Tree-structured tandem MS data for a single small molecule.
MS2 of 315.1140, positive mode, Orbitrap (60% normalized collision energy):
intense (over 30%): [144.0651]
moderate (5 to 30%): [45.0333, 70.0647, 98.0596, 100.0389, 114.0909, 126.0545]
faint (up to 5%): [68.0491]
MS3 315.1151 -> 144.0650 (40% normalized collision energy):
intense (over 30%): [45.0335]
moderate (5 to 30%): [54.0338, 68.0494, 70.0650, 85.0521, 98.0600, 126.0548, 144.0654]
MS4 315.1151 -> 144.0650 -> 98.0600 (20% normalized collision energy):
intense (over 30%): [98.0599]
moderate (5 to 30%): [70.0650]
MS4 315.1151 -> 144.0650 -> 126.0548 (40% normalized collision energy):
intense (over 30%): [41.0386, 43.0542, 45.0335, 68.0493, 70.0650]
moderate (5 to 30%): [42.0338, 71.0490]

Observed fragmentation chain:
C14H17F2N2O4+ -(C8H7F2NO)-> C6H10NO3+ -(CH2O2)-> C5H8NO+
C14H17F2N2O4+ -(C8H7F2NO)-> C6H10NO3+ -(H2O)-> C6H8NO2+
Question: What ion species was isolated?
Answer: [M+H]+
Question: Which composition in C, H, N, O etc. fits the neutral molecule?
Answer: C14H16F2N2O4
Question: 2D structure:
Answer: O=C(CC(C(=O)O)N1CCOCC1)Nc1ccc(F)cc1F
